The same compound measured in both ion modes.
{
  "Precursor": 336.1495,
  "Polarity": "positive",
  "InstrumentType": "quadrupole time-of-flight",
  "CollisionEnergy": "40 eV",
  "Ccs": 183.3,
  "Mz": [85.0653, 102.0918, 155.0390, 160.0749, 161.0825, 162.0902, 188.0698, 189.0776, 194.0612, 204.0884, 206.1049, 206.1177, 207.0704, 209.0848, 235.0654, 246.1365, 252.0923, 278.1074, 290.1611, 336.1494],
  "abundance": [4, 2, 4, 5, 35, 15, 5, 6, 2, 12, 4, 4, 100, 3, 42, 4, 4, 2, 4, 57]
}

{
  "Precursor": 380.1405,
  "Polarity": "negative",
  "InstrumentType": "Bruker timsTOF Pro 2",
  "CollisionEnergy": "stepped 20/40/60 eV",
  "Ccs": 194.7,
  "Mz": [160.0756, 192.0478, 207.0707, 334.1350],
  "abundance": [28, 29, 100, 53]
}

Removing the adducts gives 335.1422 from 336.1495 as [M+H]+; 335.1423 from 380.1405 as [M+HCOO]-.
Deduce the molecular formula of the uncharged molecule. C15H21N5O2S. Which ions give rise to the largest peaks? from the [M+H]+ precursor, 235.0654 C10H11N4OS+; 207.0704 C9H11N4S+; 204.0884 C9H10N5O+; 189.0776 C9H9N4O+; 161.0825 C8H9N4+. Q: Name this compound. 2-[5,7-dimethyl-2-(methylsulfanyl)-[1,2,4]triazolo[1,5-a]pyrimidin-6-yl]-N-[(oxolan-2-yl)methyl]acetamide. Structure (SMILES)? CSc1nc2nc(C)c(CC(=O)NCC3CCCO3)c(C)n2n1.
